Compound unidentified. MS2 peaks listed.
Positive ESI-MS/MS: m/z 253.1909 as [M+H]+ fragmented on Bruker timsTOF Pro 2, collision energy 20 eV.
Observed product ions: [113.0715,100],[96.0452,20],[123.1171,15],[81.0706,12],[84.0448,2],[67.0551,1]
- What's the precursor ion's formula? C14H25N2O2+
- Fragment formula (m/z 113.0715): C5H9N2O+
- What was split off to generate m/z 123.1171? C5H10N2O2
- From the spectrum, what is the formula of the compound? C14H24N2O2
- Give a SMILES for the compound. Cc1cc(CNC(C)(CO)C2CCCCC2)on1
- What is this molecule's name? 2-cyclohexyl-2-{[(3-methyl-1,2-oxazol-5-yl)methyl]amino}propan-1-ol
